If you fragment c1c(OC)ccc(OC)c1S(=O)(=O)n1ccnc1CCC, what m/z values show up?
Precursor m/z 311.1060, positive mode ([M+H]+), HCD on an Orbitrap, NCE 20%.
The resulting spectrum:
109.0643:811 125.0592:83 137.0593:999 138.0671:138 153.0542:162 219.0320:417 311.1061:891
